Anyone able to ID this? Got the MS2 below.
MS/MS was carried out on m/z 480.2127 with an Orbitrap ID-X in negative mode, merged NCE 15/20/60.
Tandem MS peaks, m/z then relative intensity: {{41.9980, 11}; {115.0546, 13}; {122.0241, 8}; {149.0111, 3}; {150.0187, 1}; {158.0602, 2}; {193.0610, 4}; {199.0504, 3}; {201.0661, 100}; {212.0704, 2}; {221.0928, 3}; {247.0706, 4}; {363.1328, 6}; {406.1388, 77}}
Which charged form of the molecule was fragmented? [M-H]-
Molecular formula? C26H31N3O6
Functional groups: amide, carbamate, benzene ring
Inferred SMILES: CC(NC(=O)C1Cc2ccccc2CN1C(=O)OC(C)(C)C)C(=O)Nc1ccc2c(c1)OCCO2
